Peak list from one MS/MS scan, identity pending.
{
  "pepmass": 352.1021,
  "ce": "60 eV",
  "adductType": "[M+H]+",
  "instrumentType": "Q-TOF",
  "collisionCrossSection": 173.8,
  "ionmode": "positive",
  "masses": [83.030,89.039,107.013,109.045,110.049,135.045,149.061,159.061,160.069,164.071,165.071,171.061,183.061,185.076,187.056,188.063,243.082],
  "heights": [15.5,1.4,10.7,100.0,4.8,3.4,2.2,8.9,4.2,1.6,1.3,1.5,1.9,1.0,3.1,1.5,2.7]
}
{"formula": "C17H18FNO4S", "smiles": "CCN(Cc1cccc(F)c1)S(=O)(=O)c1ccc2c(c1)OCCO2", "name": "N-ethyl-N-[(3-fluorophenyl)methyl]-2,3-dihydro-1,4-benzodioxine-6-sulfonamide"}
